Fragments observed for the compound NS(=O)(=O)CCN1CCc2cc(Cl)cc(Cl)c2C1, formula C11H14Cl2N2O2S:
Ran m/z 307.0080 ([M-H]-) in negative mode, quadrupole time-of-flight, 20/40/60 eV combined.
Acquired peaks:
TALL, over 30%	79.9819 [H2NO2S-]; 307.0077 [C11H13Cl2N2O2S-]
MEDIUM, 5 to 30%	61.9707 [NOS-]; 63.9629 [O2S-]; 78.9735 [HNO2S-]; 105.9969 [C2H4NO2S-]
SHORT, up to 5%	93.9972 [CH4NO2S-]
Collision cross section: 171.8
